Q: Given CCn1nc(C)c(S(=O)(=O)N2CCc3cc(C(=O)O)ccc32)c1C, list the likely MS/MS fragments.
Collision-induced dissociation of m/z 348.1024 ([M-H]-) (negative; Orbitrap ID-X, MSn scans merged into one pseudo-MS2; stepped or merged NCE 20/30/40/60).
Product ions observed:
>30% at m/z 116.051 [C8H6N-].
5-30% at m/z 123.093 [C7H11N2-]; 304.112 [C15H18N3O2S-]; 161.048 [C9H7NO2-]; 160.040 [C9H6NO2-]; 187.055 [C7H11N2O2S-]; 95.062 [C5H7N2-]; 158.016 [C5H6N2O2S-]; 348.102 [C16H18N3O4S-]; 186.047 [C7H10N2O2S-]; 115.043 [C8H5N-]; 94.054 [C5H6N2-].
<5% at m/z 114.035 [C8H4N-]; 65.014.
